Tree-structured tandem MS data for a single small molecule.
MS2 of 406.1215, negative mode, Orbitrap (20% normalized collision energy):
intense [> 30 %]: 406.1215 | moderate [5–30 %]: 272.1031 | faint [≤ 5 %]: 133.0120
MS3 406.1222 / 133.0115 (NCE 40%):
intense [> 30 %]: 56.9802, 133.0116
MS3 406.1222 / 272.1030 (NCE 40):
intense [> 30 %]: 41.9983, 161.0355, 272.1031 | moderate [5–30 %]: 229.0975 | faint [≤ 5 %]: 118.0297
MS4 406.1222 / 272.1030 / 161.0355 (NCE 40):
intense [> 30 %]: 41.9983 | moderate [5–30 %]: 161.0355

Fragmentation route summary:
C22H20N3O3S-, minus C14H15N3O3 gives C8H5S-
C22H20N3O3S-, minus C8H6S gives C14H14N3O3-, minus C6H9NO gives C8H5N2O2-
Which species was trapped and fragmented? [M-H]-. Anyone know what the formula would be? C22H21N3O3S. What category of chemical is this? Organoheterocyclic compounds > Benzothiophenes > 1-benzothiophenes. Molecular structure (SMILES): O=C(Nc1ccccc1C(=O)NC1CCCCNC1=O)c1cc2ccccc2s1. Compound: ANA-12.
